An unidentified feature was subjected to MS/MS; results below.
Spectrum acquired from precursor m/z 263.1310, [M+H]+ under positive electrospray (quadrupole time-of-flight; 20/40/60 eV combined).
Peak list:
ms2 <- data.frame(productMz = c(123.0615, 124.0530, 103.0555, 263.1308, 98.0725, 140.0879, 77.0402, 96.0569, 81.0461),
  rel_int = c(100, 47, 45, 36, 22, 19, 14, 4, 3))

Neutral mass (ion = [M+H]+): 263.1310 - 1.0073 = 262.1237 Da.
Filtering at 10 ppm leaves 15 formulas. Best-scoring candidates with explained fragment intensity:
C10H16F2N4O2 -1.6 ppm, 82%
C13H15FN4O +2.8 ppm, 100%
C11H20FN2O2P -3.5 ppm, 82%
C8H18N6O2S +9.6 ppm, 82%
Taking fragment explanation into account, C13H15FN4O ranks highest (+2.8 ppm; RDBE 8).
Interpreting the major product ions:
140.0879 C8H11FN+, loss of C5H5N3O
124.0530 C5H6N3O+, loss of C8H10FN
123.0615 C8H8F+, loss of C5H8N4O
98.0725 C4H8N3+, loss of C9H8FNO
Fragmentation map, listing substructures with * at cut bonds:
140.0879 *NCCc1ccc(F)cc1
124.0530 *C(=O)Nc1cc(C)n[nH]1
123.0615 *CCc1ccc(F)cc1
98.0725 *Nc1cc(C)n[nH]1
Candidate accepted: Cc1cc(NC(=O)NCCc2ccc(F)cc2)[nH]n1, C13H15FN4O.
